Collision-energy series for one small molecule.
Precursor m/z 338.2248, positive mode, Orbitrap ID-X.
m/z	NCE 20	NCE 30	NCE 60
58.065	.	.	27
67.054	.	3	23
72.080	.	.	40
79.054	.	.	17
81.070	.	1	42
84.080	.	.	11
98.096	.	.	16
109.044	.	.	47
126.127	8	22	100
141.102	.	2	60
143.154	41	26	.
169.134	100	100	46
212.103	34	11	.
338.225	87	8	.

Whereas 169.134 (C9H17N2O+) is the most intense fragment under gentle conditions, 126.127 (C8H16N+) prevails under harsh ones.
adduct: [M+H]+
fragments: 169.134 C9H17N2O+; 143.154 C8H19N2+; 141.102 C7H13N2O+; 126.127 C8H16N+; 109.044 C7H6F+; 98.096 C6H12N+; 84.080 C5H10N+; 81.070 C6H9+
formula: C18H28FN3O2
smiles: CCN1CCCCC1CNC(=O)NCC(CO)c1ccc(F)cc1
